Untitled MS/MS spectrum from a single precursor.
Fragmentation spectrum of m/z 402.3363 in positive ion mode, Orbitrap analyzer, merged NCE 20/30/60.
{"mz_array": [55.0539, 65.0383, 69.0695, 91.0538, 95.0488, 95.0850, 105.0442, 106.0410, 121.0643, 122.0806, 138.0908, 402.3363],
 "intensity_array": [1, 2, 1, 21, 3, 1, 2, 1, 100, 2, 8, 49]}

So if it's [M+H]+, the molecule itself is 402.3363 - 1.0073 = 401.3290 Da.
Considering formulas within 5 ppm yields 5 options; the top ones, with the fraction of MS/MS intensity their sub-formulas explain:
C26H43NO2 -0.9 ppm, 98%
C21H44ClN5 +1.2 ppm, 74%
C19H40FN7O +3.0 ppm, 13%
The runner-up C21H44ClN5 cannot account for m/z 95.0488, which C26H43NO2 explains as C6H7O+.
best_formula=C26H43NO2 ppm_error=-0.9 rdbe=6
Main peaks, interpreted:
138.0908 C8H12NO+, loss of C18H32O
121.0643 C8H9O+, loss of C18H35NO
95.0488 C6H7O+, loss of C20H37NO
91.0538 C7H7+, loss of C19H37NO2; benzyl/tropylium
Fragment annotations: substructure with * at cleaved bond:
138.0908 *NCc1cccc(OC)c1
121.0643 *Cc1cccc(OC)c1
91.0538 *Cc1cccc(*)c1
Predicted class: Phenol ethers
Which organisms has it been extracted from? Lepidium meyenii
Annotated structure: (9Z)-N-[(3-Methoxyphenyl)methyl]-9-octadecenamide (C26H43NO2), CCCCCCCCC=CCCCCCCCC(=O)NCc1cccc(OC)c1
Closely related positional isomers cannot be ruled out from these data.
